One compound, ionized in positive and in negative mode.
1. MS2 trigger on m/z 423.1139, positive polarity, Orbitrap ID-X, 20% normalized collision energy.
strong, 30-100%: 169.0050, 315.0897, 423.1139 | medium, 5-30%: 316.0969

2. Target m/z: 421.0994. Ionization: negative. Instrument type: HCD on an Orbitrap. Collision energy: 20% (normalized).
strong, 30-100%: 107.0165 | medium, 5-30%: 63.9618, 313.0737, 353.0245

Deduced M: 422.1066 from 423.1139 as [M+H]+; 422.1067 from 421.0994 as [M-H]-.
- Elemental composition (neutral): C20H23ClN2O4S
- Major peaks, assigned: from the [M-H]- precursor, 313.0737 C17H14ClN2O2-; 63.9618 O2S-
- Resolved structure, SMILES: N1(S(=O)(=O)CCC)CCCc2cc(NC(=O)c3cc(Cl)ccc3OC)ccc21
